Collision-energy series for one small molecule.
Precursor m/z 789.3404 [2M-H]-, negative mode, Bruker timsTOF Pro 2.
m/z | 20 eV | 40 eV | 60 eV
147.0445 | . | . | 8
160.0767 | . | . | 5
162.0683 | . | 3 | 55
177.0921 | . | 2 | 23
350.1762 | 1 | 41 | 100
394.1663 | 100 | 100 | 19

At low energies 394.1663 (C23H24NO5-) dominates the spectrum; 350.1762 (C22H24NO3-) does so at high energies.
formula	C23H25NO5
smiles	COc1cc2c(cc1OC)C(CC(=O)O)N(C(=O)c1ccc3c(c1)CCC3)CC2
